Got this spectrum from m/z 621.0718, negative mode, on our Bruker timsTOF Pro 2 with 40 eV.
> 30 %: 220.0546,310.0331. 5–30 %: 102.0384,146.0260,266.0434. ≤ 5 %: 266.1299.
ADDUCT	[2M-H]-
FORMULA	C12H13N3O3S2
SMILES	O=C(Cc1cn2ccsc2n1)NC1(C(=O)O)CCSC1
